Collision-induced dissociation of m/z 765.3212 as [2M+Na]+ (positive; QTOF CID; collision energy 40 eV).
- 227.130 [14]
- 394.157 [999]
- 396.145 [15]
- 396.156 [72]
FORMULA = C20H25N3O2S
PRECURSOR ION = C40H50N6NaO4S2+
